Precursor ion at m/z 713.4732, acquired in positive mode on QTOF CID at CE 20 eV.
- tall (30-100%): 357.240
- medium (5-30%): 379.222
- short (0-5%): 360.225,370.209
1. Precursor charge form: [2M+H]+
2. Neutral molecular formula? C19H28N6O
3. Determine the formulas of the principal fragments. 357.240 C19H29N6O+
